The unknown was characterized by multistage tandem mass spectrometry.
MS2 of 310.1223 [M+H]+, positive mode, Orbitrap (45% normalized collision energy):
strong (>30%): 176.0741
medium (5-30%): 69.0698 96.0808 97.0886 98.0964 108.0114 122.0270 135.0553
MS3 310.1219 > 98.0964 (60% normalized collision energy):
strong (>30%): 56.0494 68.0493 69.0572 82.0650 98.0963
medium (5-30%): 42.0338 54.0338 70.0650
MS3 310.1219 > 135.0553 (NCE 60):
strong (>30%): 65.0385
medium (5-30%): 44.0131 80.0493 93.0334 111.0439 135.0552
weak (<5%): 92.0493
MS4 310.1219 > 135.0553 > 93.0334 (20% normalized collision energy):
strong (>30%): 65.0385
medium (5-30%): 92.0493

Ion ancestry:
C14H20N3O3S+ -(C8H8N2O3S)-> C6H12N+
C14H20N3O3S+ -(C7H13NO2S)-> C7H7N2O+ -(CH2N2)-> C6H5O+
Provide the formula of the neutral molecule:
C14H19N3O3S
Molecular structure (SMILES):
CS(=O)(=O)N1CCC(CNc2nc3ccccc3o2)CC1
